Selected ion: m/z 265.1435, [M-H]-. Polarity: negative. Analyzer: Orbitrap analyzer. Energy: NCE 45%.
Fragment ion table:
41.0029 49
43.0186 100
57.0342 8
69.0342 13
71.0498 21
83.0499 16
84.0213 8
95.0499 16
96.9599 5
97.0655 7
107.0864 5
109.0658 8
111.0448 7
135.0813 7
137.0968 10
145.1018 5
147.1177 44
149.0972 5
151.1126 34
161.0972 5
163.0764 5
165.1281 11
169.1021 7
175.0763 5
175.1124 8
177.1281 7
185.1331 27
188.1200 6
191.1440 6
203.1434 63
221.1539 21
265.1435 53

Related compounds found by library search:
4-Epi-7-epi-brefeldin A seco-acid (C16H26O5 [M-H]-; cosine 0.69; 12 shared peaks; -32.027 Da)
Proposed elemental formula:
C15H22O4
Give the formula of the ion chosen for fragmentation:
C15H21O4-
Top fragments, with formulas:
203.1434 C14H19O-; 43.0186 C2H3O-; 41.0029 C2HO-
Likely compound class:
Organoheterocyclic compounds > Oxanes
Groups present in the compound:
carboxylic acid, alcohol
Canonical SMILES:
C=C(C(=O)O)C1CC2(C)C(O)CCC23OC1CC3C
